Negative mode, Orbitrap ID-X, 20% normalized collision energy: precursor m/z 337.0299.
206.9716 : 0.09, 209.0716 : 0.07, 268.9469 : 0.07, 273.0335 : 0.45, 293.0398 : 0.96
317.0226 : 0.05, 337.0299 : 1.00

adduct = [M-H]-
neutral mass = 338.0373
formula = C14H11FN2O5S
smiles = NC(=O)c1ccccc1NS(=O)(=O)c1ccc(C(=O)O)cc1F
